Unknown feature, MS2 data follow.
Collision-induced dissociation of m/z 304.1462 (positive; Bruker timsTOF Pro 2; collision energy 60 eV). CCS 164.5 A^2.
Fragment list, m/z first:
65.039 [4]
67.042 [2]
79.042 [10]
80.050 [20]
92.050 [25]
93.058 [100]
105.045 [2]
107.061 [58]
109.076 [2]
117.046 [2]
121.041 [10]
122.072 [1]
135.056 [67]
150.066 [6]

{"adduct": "[M+H]+", "neutral_mass": "303.1383", "precursor_ion": "C16H19FN3O2+", "fragments": "150.066 C7H8N3O+; 93.058 C6H7N+; 80.050 C5H6N+; 79.042 C5H5N+; 65.039 C5H5+", "formula": "C16H18FN3O2", "rdbe": "9", "groups": "urea, benzene ring, pyridine, aryl fluoride", "smiles": "CC(CNC(=O)NCc1cccnc1)Oc1cccc(F)c1", "name": "1-[2-(3-fluorophenoxy)propyl]-3-[(pyridin-3-yl)methyl]urea"}
